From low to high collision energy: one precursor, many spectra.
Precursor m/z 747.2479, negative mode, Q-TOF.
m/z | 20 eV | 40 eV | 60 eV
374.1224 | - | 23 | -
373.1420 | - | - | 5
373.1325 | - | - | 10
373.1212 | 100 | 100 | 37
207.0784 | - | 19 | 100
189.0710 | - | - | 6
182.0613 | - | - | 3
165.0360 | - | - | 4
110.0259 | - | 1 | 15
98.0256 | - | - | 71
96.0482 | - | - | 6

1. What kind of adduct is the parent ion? [2M-H]-
2. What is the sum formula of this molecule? C19H19FN2O5
3. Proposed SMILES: O=C(O)CC(NC(=O)C1CC(=O)N(Cc2ccco2)C1)c1ccc(F)cc1
